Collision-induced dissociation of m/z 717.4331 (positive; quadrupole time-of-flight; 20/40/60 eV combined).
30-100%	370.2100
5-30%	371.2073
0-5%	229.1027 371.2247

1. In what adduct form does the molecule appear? [2M+Na]+
2. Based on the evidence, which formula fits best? C19H29N3O3
3. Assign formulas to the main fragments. 370.2100 C19H29N3NaO3+
4. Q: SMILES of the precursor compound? C=C(C)C(C)(C)C(=O)N1CCC(c2nc(C)c(C(=O)OCC)[nH]2)CC1
